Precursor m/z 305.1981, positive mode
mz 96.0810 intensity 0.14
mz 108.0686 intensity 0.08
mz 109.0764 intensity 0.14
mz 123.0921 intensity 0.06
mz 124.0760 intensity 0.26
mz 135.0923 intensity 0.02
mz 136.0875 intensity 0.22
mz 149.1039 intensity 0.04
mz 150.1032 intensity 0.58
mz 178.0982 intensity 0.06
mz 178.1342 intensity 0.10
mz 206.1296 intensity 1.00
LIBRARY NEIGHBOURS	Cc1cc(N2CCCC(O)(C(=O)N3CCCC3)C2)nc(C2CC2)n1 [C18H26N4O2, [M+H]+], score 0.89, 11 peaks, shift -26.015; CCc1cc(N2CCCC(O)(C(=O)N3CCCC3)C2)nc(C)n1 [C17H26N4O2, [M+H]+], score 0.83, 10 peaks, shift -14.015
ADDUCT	[M+H]+
CANDIDATE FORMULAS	C16H24N4O2 (+3.0 ppm), C11H24F4N4O (+7.2 ppm), C9H21FN10O (+8.0 ppm); 13 CHNOPSFCl formulas within 10 ppm
FORMULA	C16H24N4O2
GROUPS	amide; alcohol; piperidine; pyrrolidine; pyrimidine
SMILES	Cc1cc(N2CCCC(O)(C(=O)N3CCCC3)C2)nc(C)n1
NAME	1-(2,6-dimethylpyrimidin-4-yl)-3-(pyrrolidine-1-carbonyl)piperidin-3-ol
INSTRUMENT	Bruker timsTOF Pro 2
COLLISION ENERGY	60 eV
CCS	175.5
